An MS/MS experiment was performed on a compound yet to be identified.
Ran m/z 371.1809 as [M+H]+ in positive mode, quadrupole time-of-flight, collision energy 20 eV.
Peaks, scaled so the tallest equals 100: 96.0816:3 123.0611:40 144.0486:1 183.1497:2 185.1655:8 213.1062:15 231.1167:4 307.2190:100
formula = C18H27FN2O3S
smiles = Cc1ccc(CS(=O)(=O)N2CCCC(CNC(=O)C(C)C)C2)c(F)c1
